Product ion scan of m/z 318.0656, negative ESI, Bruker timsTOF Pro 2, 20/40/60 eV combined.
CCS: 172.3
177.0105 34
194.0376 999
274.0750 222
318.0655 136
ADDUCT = [M-H]-
NEUTRAL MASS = 319.0724
FORMULA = C15H14ClN3O3
RDBE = 10
GROUPS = carboxylic acid, amide, benzene ring, pyrazole, aryl chloride
SMILES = O=C(O)Cn1ccc(NC(=O)C2CC2c2ccccc2Cl)n1
